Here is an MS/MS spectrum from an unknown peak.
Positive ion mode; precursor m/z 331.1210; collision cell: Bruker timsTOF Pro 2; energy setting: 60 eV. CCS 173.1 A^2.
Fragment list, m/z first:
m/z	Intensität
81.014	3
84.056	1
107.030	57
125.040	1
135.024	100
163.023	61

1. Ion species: [M+H]+
2. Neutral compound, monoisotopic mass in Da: 330.1128
3. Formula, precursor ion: C16H16FN4O3+
4. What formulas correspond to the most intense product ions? 135.024 C8H4FO+, 107.030 C7H4F+
5. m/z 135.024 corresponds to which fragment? C8H4FO+
6. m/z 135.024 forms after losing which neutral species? C8H12N4O2
7. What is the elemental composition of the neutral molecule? C16H15FN4O3
8. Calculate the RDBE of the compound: 11
9. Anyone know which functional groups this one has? amide, benzene ring, morpholine, furan, aryl fluoride
10. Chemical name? 4-(7-fluoro-1-benzofuran-4-carbonyl)-3-(1-methyl-1H-1,2,4-triazol-5-yl)morpholine
11. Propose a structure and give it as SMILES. Cn1ncnc1C1COCCN1C(=O)c1ccc(F)c2occc12
